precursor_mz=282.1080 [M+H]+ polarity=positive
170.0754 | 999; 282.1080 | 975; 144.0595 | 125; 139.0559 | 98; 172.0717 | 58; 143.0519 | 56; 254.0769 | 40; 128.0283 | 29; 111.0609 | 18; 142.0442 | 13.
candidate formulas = C11H21FNO2PS (-2.6 ppm), C13H16FN3OS (+3.2 ppm), C16H15N3S (+7.3 ppm); 26 CHNOPSFCl formulas within 10 ppm
formula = C13H16FN3OS
fragments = 254.0769 C11H13FN3OS+, 144.0595 C5H10N3S+, 139.0559 C8H8FO+
smiles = CC(C)c1nnc(SCCOc2ccc(F)cc2)[nH]1
instrument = Bruker timsTOF Pro 2
collision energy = 20 eV
ccs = 164.0
